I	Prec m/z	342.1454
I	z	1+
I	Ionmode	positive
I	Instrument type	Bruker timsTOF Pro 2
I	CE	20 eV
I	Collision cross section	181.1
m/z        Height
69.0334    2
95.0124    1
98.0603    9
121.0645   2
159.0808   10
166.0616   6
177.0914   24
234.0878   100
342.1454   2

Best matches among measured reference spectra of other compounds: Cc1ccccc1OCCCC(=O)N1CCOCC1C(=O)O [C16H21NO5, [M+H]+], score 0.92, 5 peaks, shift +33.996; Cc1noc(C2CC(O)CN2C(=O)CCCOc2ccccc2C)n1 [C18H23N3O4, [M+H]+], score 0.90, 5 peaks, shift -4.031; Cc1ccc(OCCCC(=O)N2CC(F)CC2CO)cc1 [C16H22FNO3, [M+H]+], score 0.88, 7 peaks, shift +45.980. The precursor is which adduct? [M+H]+. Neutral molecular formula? C18H19N3O4. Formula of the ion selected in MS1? C18H20N3O4+. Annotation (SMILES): Cc1ccccc1OCCCC(=O)NCc1noc(-c2ccco2)n1.
